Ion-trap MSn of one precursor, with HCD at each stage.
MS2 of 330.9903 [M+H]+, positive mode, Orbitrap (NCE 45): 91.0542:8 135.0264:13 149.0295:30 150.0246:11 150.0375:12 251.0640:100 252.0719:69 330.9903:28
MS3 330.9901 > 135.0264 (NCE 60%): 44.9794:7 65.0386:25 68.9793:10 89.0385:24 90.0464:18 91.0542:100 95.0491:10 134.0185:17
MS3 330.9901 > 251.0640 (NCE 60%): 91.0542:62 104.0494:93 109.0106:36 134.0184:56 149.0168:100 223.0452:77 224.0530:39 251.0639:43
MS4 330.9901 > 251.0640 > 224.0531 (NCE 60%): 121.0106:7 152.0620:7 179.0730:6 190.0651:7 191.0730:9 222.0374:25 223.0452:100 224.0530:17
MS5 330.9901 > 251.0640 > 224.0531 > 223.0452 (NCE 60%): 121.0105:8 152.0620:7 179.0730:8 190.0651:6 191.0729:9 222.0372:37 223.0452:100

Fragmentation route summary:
C15H12BrN2S+ -(BrH)-> C15H11N2S+ -(CHN)-> C14H10NS+ -(H)-> C14H9NS+
formula	C15H11BrN2S
smiles	Brc1ccc(Nc2nc(-c3ccccc3)cs2)cc1
